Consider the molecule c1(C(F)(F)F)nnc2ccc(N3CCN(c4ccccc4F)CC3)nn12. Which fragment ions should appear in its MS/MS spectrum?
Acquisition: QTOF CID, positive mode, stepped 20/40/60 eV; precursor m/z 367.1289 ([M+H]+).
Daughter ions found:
      Mass     I(rel) assignment
    91.055       0.03
   122.041       0.05    C7H5FN+
   124.056       0.03    C7H7FN+
   138.072       0.17    C8H9FN+
   141.026       0.04
   169.033       0.04  C6H3F2N4+
   178.091       0.03
   189.039       0.04  C6H4F3N4+
   210.059       0.04  C8H6F2N5+
   230.066       0.08  C8H7F3N5+
   230.110       0.05
   367.131       1.00 C16H15F4N6+
